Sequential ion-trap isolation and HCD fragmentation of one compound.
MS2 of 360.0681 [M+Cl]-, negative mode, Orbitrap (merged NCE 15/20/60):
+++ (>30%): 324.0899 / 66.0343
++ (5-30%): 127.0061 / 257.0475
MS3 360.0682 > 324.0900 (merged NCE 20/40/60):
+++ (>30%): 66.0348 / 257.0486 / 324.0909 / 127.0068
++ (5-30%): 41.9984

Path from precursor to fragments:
C18H16Cl2N3O- -(ClH)-> C18H15ClN3O-
- So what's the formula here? C18H16ClN3O
- Compound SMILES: O=C(CC(c1ccccc1)n1cccc1)Nc1ccc(Cl)cn1
